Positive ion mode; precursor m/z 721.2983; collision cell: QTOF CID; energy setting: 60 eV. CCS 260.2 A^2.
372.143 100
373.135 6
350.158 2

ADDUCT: [2M+Na]+
FORMULA: C19H19N5O2
